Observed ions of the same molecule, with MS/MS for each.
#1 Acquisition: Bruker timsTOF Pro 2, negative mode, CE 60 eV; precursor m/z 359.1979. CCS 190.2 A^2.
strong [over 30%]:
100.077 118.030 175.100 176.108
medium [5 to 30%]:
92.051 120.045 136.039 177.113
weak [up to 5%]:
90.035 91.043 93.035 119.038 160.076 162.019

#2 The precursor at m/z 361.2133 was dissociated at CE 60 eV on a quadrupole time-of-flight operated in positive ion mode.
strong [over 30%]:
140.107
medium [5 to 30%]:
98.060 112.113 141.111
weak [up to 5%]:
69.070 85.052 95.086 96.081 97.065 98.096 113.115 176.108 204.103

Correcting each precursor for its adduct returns 360.2052 from 359.1979 as [M-H]-; 360.2060 from 361.2133 as [M+H]+.
{"formula": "C20H28N2O4", "fragments": "from the [M+H]+ precursor, 204.103 C12H14NO2+; 140.107 C8H14NO+; 112.113 C7H14N+; 98.060 C5H8NO+; 69.070 C5H9+", "smiles": "CC(C)(C)C(=O)Nc1cccc(C(=O)OCCN2CCCCCC2=O)c1", "name": "2-(2-oxoazepan-1-yl)ethyl 3-(2,2-dimethylpropanamido)benzoate"}
